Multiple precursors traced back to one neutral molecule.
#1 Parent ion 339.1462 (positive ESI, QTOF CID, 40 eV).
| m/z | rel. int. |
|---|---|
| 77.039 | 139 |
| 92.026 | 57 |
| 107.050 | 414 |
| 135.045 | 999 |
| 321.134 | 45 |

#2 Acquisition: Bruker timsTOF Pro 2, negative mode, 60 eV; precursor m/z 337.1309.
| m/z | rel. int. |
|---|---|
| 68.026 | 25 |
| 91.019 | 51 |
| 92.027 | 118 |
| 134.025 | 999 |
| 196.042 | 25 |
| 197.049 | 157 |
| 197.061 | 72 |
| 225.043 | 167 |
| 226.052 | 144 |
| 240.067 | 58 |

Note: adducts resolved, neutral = 338.1389 from 339.1462 as [M+H]+, 338.1382 from 337.1309 as [M-H]-.
1. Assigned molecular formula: C18H18N4O3
2. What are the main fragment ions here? from the [M+H]+ precursor, 321.134 C18H17N4O2+, 135.045 C8H7O2+, 107.050 C7H7O+, 92.026 C4H2N3+, 77.039 C6H5+
3. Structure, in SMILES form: COc1cccc(C(=O)Nc2cccc(OCCn3cncn3)c2)c1
4. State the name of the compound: 3-methoxy-N-{3-[2-(1H-1,2,4-triazol-1-yl)ethoxy]phenyl}benzamide
